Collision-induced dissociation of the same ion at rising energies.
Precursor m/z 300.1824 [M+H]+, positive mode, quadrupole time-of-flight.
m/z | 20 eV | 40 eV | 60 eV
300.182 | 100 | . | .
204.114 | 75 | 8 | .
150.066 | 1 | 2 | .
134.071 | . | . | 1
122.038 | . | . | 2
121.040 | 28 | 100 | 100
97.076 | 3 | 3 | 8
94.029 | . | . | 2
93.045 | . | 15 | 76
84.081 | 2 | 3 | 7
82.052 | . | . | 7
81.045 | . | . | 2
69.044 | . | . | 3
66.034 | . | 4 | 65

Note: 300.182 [C16H22N5O+] is the top peak at low CE, replaced by 121.040 [C6H5N2O+] once the energy is high.
FRAGMENTS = 204.114 C11H14N3O+; 121.040 C6H5N2O+; 93.045 C5H5N2+; 66.034 C4H4N+
FORMULA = C16H21N5O
SMILES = CCc1nccn1C1CCCN(C(=O)c2cncnc2C)C1
